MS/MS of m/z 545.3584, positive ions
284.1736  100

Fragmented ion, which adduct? [2M+Na]+
Elemental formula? C15H23N3O
Calc. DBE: 6
Which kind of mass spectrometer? Bruker timsTOF Pro 2
Collision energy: 40 eV
Collision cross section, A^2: 239.1
